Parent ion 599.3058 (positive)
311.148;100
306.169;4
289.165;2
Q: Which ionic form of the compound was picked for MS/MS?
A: [2M+Na]+
Q: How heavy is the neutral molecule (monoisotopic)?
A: 288.1586
Q: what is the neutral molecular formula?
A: C15H20N4O2
Q: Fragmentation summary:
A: 311.148 C15H20N4NaO2+
Q: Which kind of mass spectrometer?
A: Bruker timsTOF Pro 2
Q: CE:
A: 20 eV
Q: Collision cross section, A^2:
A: 243.8
